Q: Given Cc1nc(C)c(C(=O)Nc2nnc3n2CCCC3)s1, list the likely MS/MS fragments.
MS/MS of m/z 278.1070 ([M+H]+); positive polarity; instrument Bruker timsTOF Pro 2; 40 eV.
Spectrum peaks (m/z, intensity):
114.0379 ... 100 (C5H8NS+), 165.0778 ... 87 (C7H9N4O+), 123.0310 ... 16 (C4H3N4O+), 73.0110 ... 13, 140.0173 ... 6 (C6H6NOS+), 112.0222 ... 5 (C5H6NS+), 137.0475 ... 4
CCS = 163.6
